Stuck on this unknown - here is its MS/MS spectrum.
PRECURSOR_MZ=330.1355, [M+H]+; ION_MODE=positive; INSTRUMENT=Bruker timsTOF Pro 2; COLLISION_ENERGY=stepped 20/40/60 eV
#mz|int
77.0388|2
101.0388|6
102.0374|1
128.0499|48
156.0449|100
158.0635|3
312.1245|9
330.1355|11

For [M+H]+ the neutral molecule weighs 330.1355 - 1.0073 = 329.1282.
Candidate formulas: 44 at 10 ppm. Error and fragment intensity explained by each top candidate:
C19H15N5O +1.7 ppm, 97%
C9H21FN5O5P +5.4 ppm, 93%
C18H19NO5 +5.8 ppm, 97%
C16H19N5OS -8.5 ppm, 95%
Both C19H15N5O and C18H19NO5 annotate the same product ions, yet the formula is C19H15N5O (+1.7 ppm, RDBE 15).
Annotated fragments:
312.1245 C19H14N5+, loss of water (H2O)
156.0449 C10H6NO+, loss of C9H10N4
128.0499 C9H6N+, loss of C10H10N4O
With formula C19H15N5O, the structure that explains the spectrum is Cn1cnc(-c2cccc(NC(=O)c3cccc4cccnc34)c2)n1.
